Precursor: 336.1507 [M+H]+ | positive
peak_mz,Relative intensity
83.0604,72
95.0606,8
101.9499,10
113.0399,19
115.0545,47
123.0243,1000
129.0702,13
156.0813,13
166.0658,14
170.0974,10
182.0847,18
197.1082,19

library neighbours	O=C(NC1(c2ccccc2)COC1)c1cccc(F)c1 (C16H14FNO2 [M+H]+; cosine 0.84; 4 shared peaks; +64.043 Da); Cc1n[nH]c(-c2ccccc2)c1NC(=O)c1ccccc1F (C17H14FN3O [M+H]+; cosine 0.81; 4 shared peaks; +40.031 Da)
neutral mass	335.1434
candidate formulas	C20H18FN3O (+0.1 ppm), C9H23F2N5O4S (-1.4 ppm), C23H17N3 (+3.5 ppm); 23 CHNOPSFCl formulas within 5 ppm
formula	C20H18FN3O
precursor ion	C20H19FN3O+
groups	amide; benzene ring; pyrazole; aryl fluoride
smiles	c1cccc(F)c1C(=O)N1Cc2ccccc2C(c2cnn(C)c2)C1
instrument	Orbitrap ID-X
collision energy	NCE 60%
